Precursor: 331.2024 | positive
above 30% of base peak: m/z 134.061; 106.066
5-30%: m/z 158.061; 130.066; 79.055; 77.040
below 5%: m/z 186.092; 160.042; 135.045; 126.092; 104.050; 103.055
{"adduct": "[M+H]+", "neutral_mass": "330.1943", "formula": "C19H26N2O3", "fragments": "158.061 C10H8NO+, 134.061 C8H8NO+, 106.066 C7H8N+, 79.055 C6H7+, 77.040 C6H5+", "diagnostic_ions": "77.040 = phenyl", "smiles": "Cc1cc(C(=O)N2CCC(C)CC2)ccc1NC(=O)C1(O)CCC1", "instrument": "Bruker timsTOF Pro 2", "collision_energy": "60 eV", "ccs": "189.4"}
